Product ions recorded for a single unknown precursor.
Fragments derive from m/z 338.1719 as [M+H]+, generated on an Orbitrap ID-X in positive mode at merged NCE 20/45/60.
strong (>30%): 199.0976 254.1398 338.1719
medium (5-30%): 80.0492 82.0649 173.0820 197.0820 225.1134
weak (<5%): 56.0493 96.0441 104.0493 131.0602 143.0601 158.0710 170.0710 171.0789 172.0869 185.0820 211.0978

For [M+H]+ the neutral molecule weighs 338.1719 - 1.0073 = 337.1646.
For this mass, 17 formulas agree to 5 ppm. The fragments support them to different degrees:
C13H24FN3O6 -0.9 ppm, 85%
C17H19N7O -1.4 ppm, 100%
C14H28NO6P -2.4 ppm, 71%
C14H28FN3OS2 -3.4 ppm, 85%
C14H20FN7O2 -4.8 ppm, 68%
Flag: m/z 173.0820 has no C13H24FN3O6-derived formula; C17H19N7O gives C9H9N4+.
Fragment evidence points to C17H19N7O; deviation -1.4 ppm, 12 rings plus double bonds.
Key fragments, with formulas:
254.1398 C14H16N5+, loss of C3H4N2O
225.1134 C13H13N4+, loss of C4H7N3O
199.0976 C11H11N4+, loss of C6H9N3O
197.0820 C11H9N4+, loss of C6H11N3O
185.0820 C10H9N4+, loss of C7H11N3O
173.0820 C9H9N4+, loss of C8H11N3O
82.0649 C5H8N+, loss of C12H12N6O
80.0492 C5H6N+, loss of C12H14N6O
56.0493 C3H6N+, loss of C14H14N6O
Structure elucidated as Cc1noc(CN2CCN(c3ccc(-c4ccccn4)nn3)CC2)n1; its formula is C17H19N7O.
